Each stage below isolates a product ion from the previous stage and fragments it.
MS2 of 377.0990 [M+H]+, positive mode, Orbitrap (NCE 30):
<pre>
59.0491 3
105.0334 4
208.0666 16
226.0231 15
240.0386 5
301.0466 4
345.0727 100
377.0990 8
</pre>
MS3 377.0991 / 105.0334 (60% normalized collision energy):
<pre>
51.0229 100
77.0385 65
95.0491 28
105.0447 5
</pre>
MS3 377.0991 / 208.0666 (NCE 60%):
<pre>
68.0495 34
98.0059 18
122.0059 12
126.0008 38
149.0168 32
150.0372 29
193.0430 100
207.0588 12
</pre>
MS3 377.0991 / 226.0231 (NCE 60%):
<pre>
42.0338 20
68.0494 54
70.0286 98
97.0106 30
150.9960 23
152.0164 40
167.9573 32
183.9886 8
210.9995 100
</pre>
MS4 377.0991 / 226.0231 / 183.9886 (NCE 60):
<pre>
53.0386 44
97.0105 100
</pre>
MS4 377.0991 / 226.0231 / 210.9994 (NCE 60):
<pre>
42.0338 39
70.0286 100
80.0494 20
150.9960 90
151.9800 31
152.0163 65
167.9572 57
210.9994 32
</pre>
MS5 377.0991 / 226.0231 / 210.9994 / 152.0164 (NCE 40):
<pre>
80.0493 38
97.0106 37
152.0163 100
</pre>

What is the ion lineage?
C18H21N2O3S2+, minus C11H16N2O2S2 gives C7H5O+
C18H21N2O3S2+, minus C8H9O2S gives C10H12N2OS+
C18H21N2O3S2+, minus C9H11O2 gives C9H10N2OS2+, minus C2H4N gives C7H6NOS2+
C18H21N2O3S2+, minus C9H11O2 gives C9H10N2OS2+, minus CH3 gives C8H7N2OS2+, minus CHNS gives C7H6NOS+
{"formula": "C18H20N2O3S2", "smiles": "COCCn1c(SCC(=O)c2ccccc2)nc2c(c1=O)SC(C)C2"}
